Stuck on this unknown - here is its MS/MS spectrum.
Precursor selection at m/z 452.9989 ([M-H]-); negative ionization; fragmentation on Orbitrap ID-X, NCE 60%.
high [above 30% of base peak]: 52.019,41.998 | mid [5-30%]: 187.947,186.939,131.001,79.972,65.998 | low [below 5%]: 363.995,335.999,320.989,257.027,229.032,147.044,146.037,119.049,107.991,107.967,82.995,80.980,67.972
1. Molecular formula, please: C18H15ClN2O6S2
2. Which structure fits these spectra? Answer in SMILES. Cc1cc2c(cc1CC(=O)c1sccc1S(=O)(=O)Nc1onc(C)c1Cl)OCO2
3. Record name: Sitaxsentan
